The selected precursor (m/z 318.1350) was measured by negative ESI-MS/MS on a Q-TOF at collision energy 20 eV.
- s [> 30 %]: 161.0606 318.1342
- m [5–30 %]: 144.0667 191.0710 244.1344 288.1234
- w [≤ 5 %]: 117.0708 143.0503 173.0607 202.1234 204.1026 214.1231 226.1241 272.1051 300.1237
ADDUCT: [M-H]-
PRECURSOR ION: C17H20NO5-
NEUTRAL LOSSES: CH2O (formaldehyde) to 288.1234
FORMULA: C17H21NO5
SMILES: O=C(O)CC1CN(C(=O)CC2OCCc3ccccc32)CCO1
